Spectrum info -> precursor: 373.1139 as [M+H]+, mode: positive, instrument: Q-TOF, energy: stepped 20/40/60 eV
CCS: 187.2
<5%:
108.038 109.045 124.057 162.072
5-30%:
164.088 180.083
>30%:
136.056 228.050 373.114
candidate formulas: C14H20ClF3N2O4 (+0.7 ppm), C18H17FN4O2S (+2.7 ppm), C9H16F3N8O3P (+8.4 ppm); 130 CHNOPSFCl formulas within 10 ppm
formula: C18H17FN4O2S
precursor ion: C18H18FN4O2S+
groups: aniline nitrogen; sulfonamide; benzene ring; pyrimidine; aryl fluoride
smiles: c1ccc2ncnc(NCc3ccc(N4CCCS4(=O)=O)c(F)c3)c2c1
